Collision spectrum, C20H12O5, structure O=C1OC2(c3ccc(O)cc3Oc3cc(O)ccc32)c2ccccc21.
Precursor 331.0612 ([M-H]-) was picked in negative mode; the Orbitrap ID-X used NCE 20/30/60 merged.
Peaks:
strong (>30%): 285.055 286.062 287.070 331.060
medium (5-30%): 41.003 243.081 259.075
weak (<5%): 217.065
